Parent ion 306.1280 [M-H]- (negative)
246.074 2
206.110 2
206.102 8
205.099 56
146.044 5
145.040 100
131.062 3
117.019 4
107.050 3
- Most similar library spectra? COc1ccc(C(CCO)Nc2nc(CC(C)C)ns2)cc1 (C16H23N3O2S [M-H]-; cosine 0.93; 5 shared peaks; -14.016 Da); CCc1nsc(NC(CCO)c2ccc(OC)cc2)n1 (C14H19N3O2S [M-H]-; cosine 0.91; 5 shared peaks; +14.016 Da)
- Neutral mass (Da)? 307.1354
- Formula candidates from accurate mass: C15H21N3O2S (-0.6 ppm), C9H20F3N3O5 (-0.7 ppm), C10H22ClN7S (+2.2 ppm), C14H26ClNO2S (-6.5 ppm), C12H20ClF2N5 (-7.3 ppm); 31 CHNOPSFCl formulas within 10 ppm
- Neutral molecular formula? C15H21N3O2S
- Precursor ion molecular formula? C15H20N3O2S-
- Deduced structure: COc1ccc(C(CCO)Nc2nc(C(C)C)ns2)cc1
- Which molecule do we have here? 3-(4-methoxyphenyl)-3-{[3-(propan-2-yl)-1,2,4-thiadiazol-5-yl]amino}propan-1-ol
- MS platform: Bruker timsTOF Pro 2
- Energy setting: 40 eV
- Collision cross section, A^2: 188.1
